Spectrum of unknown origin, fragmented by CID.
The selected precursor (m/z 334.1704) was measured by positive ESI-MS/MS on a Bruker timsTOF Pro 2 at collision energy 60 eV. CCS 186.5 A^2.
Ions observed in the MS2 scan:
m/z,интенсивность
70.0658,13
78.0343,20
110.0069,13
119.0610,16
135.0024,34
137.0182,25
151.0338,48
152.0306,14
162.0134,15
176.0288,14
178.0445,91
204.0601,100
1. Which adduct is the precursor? [M+H]+
2. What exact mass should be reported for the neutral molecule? 333.1623
3. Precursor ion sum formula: C16H24N5OS+
4. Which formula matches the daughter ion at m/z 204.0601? C10H10N3S+
5. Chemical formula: C16H23N5OS
6. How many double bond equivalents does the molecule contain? 8
7. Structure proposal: CC(C)NC(=O)C(C)N1CCN(c2nc3cccnc3s2)CC1
